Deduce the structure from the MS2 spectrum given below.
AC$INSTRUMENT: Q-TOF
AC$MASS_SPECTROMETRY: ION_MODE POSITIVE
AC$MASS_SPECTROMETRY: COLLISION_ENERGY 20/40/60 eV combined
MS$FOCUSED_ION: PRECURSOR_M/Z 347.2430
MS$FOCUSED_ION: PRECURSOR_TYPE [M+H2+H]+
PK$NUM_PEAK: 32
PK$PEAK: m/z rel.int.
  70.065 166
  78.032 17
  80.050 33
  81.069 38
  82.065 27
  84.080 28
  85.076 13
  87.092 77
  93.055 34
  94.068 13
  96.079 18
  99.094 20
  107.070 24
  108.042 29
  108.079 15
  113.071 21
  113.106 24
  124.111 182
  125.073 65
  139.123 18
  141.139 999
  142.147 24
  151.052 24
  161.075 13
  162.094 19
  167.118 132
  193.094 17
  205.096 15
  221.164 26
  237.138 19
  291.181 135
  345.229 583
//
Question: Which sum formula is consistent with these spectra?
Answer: C19H28N4O2
Question: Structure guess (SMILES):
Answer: O=C(NCc1ccnc(OCC2CC2)c1)NC1CCN(CC2CC2)C1
Question: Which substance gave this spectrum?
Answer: 1-{[2-(cyclopropylmethoxy)pyridin-4-yl]methyl}-3-[1-(cyclopropylmethyl)pyrrolidin-3-yl]urea
